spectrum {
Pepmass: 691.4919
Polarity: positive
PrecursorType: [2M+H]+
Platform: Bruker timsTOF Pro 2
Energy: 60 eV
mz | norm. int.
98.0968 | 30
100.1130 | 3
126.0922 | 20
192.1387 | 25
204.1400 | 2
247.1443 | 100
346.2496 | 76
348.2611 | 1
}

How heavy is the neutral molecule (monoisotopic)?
345.2416
What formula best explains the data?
C20H31N3O2
RDBE:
7
What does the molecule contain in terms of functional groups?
tertiary amine; urea; benzene ring; piperidine
Annotation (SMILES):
CC1CCCCN1C(=O)NCc1ccc(OC2CCN(C)CC2)cc1
